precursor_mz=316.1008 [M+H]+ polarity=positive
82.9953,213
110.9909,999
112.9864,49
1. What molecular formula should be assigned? C17H17NO3S
2. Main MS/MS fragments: 110.9909 C5H3OS+; 82.9953 C4H3S+
3. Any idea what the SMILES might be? C1(C(=O)O)(c2ccccc2)CCN(C(=O)c2ccsc2)CC1
4. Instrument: Bruker timsTOF Pro 2
5. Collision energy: 60 eV
6. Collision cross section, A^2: 173.4
